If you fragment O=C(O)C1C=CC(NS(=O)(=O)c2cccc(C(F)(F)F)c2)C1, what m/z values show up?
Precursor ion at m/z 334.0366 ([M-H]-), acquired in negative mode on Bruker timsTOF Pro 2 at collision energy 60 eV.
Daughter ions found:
strong (>30%): 160.039
medium (5-30%): 120.026 140.031 145.028 161.022
weak (<5%): 77.966 79.982 100.019 121.010 139.024 224.001
